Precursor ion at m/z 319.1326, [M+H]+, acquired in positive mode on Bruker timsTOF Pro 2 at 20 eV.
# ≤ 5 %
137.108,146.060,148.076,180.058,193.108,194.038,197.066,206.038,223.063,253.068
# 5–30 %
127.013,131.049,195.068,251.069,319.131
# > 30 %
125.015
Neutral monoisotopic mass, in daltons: 318.1247. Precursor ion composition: C16H20ClN4O+. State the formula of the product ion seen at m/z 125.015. C7H6Cl+. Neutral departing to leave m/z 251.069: C5H8. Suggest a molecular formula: C16H19ClN4O. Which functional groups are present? amide; benzene ring; aryl chloride. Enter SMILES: n1[nH]nc(C)c1C(=O)N(Cc1ccccc1Cl)C1CCCC1.
